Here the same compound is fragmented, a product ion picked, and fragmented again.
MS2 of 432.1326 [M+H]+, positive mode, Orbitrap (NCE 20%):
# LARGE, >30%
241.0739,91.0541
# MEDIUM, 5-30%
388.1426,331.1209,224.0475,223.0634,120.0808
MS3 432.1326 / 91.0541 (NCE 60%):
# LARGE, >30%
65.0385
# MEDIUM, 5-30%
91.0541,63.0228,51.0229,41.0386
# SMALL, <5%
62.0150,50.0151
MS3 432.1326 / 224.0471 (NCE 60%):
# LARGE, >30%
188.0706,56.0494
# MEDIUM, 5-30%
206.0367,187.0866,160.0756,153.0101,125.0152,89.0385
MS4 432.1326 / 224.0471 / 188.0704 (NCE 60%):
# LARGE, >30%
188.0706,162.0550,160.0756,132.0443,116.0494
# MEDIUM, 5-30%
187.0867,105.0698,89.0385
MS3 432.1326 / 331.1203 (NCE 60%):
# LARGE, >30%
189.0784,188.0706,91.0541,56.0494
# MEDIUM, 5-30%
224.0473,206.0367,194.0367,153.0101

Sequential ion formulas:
C21H23ClN3O5+, minus C14H16ClN3O5 gives C7H7+
C21H23ClN3O5+, minus C10H12N2O3 gives C11H11ClNO2+, minus ClH gives C11H10NO2+
FORMULA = C21H22ClN3O5
SMILES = O=C(CNC(=O)OCc1ccccc1)NCCN1Cc2cc(Cl)ccc2OCC1=O
